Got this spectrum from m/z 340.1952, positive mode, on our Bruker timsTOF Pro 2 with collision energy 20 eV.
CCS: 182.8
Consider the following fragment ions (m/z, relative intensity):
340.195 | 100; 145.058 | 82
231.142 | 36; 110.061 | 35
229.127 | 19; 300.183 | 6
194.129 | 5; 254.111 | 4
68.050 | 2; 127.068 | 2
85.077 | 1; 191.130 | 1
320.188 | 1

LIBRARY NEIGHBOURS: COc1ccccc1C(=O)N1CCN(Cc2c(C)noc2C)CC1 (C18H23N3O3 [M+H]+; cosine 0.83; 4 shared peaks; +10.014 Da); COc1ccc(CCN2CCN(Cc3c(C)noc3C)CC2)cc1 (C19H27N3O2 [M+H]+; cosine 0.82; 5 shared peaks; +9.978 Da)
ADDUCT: [M+H]+
FORMULA: C16H23F2N5O
SMILES: c1(C(F)F)nn(C)cc1CN1CCN(Cc2c(C)noc2C)CC1
